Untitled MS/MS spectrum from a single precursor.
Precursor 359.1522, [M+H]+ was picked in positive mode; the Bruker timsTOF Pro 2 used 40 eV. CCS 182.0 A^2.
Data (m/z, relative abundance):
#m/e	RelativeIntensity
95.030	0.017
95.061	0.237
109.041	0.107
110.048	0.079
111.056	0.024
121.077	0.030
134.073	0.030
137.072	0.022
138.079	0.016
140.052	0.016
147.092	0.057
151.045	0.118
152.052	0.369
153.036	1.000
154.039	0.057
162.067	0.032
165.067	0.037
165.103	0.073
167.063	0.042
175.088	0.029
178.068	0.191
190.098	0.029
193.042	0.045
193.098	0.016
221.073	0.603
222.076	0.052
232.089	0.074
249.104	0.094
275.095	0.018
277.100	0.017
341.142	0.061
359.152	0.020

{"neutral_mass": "358.1441", "precursor_ion": "C18H20FN4O3+", "fragments": "341.142 C18H18FN4O2+, 249.104 C13H14FN2O2+, 221.073 C11H10FN2O2+, 193.042 C9H6FN2O2+, 167.063 C8H8FN2O+", "neutral_losses": "H2O (water) to 341.142", "formula": "C18H19FN4O3", "rdbe": "11", "groups": "methoxy; benzene ring; pyrazole; aryl fluoride", "smiles": "COc1ccc(-c2nnc(C3CCCOC3c3cnn(C)c3)o2)c(F)c1", "name": "2-(2-fluoro-4-methoxyphenyl)-5-[(2R,3R)-2-(1-methyl-1H-pyrazol-4-yl)oxan-3-yl]-1,3,4-oxadiazole"}
